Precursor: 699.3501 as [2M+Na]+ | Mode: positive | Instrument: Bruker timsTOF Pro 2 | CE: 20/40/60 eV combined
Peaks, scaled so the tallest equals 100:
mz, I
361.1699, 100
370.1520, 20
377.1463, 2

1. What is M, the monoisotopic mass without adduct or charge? 338.1806
2. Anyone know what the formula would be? C18H24F2N2O2
